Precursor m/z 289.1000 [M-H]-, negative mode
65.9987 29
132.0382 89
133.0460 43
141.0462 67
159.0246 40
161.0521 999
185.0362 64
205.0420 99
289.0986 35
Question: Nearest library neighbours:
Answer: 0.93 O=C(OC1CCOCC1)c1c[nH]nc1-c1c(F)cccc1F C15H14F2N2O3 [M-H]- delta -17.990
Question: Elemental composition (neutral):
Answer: C15H15FN2O3
Question: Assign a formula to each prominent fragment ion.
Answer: 205.0420 C10H6FN2O2-, 185.0362 C10H5N2O2-, 161.0521 C9H6FN2-, 141.0462 C9H5N2-
Question: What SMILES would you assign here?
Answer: O=C(OC1CCOCC1)c1c[nH]nc1-c1ccccc1F
Question: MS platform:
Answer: Bruker timsTOF Pro 2
Question: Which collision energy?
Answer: 40 eV
Question: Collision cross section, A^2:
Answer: 166.2
